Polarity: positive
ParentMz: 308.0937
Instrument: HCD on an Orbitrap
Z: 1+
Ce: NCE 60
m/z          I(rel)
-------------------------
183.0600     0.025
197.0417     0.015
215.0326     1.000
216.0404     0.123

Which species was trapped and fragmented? [M+H]+
Write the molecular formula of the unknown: C16H18FNS2
Proposed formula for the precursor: C16H19FNS2+
Major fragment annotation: 216.0404 C13H9FS+, 215.0326 C13H8FS+
SMILES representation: CN(C)Cc1cc(F)ccc1Sc1ccc(SC)cc1
Any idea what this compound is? N-(5-fluoro-2-{[4-(methylsulfanyl)phenyl]sulfanyl}benzyl)-N,N-dimethylamine
